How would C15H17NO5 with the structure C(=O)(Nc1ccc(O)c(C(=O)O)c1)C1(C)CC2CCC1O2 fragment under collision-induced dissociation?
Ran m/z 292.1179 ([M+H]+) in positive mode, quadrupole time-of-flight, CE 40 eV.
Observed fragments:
67.055 (97), 77.039 (137), 81.070 (66), 83.050 (31), 83.086 (102), 91.055 (132), 93.070 (245), 95.050 (66), 95.086 (154), 106.029 (108), 108.045 (31), 109.065 (32), 111.081 (144), 134.024 (999), 136.040 (132), 152.035 (179), 162.019 (167), 174.055 (27), 246.113 (30), 274.108 (30)
CCS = 169.8
